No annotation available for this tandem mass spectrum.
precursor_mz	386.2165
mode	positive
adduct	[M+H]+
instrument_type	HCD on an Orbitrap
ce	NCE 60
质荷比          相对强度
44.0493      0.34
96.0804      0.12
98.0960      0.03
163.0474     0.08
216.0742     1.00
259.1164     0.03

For [M+H]+ the neutral molecule weighs 386.2165 - 1.0073 = 385.2092.
Accurate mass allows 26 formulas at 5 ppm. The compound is C18H26F3N5O (+0.7 ppm, 7 rings plus double bonds).
Main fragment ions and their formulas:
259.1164 C11H14F3N4+, loss of C7H13NO
216.0742 C9H9F3N3+, loss of C9H18N2O
96.0804 C6H10N+, loss of C12H17F3N4O
44.0493 C2H6N+, loss of C16H21F3N4O
Portions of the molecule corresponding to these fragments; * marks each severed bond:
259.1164 *CN1CCC(Nc2cc(C(F)(F)F)ncn2)CC1
96.0804 *N1CCCCCC1
Confirmed: O=C(CN1CCC(Nc2cc(C(F)(F)F)ncn2)CC1)N1CCCCCC1 (C18H26F3N5O).
